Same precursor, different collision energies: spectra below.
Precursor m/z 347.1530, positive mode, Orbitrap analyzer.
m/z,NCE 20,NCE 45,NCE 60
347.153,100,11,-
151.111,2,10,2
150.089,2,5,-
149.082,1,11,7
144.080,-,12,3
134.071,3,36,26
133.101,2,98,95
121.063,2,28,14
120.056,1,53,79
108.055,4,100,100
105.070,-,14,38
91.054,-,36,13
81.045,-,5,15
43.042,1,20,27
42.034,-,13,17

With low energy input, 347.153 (C17H23N4O2S+) is the prominent product ion; with high energy input, 108.055 (C5H6N3+) is.
Ion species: [M+H]+
Can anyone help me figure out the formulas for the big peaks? 149.082 C7H9N4+, 134.071 C7H8N3+, 133.101 C10H13+, 121.063 C6H7N3+, 120.056 C6H6N3+, 108.055 C5H6N3+, 81.045 C4H5N2+, 43.042 C2H5N+
Determine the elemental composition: C17H22N4O2S
Deduced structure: Cc1cc(C)c(C)c(S(=O)(=O)NC2CN(c3cnccn3)C2)c1C
